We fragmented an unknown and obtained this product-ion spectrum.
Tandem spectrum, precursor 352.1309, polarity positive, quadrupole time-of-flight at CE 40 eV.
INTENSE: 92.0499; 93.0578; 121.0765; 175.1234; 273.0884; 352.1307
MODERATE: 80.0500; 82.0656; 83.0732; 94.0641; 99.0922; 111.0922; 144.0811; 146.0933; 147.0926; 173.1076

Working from [M+H]+: M = 352.1309 - 1.0073 = 351.1236 Da.
Formula: C14H20F3N3O2S, +2.3 ppm, RDBE 5 (one of 79 candidates at 10 ppm).
Fragment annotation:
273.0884 C9H16F3N2O2S+, loss of C5H5N
175.1234 C11H15N2+, loss of C3H6F3NO2S
121.0765 C7H9N2+, loss of C7H12F3NO2S
93.0578 C6H7N+, loss of C8H14F3N2O2S
92.0499 C6H6N+, loss of C8H15F3N2O2S
Which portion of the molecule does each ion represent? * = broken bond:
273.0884 *CN1CCC(NS(=O)(=O)C(C)C(F)(F)F)CC1
175.1234 *C1CCN(Cc2ccccn2)CC1
93.0578 *Cc1ccccn1
92.0499 *Cc1ccccn1
The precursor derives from 1,1,1-trifluoro-N-{1-[(pyridin-2-yl)methyl]piperidin-4-yl}propane-2-sulfonamide (C14H20F3N3O2S), SMILES c1ccnc(CN2CCC(NS(=O)(=O)C(C)C(F)(F)F)CC2)c1.
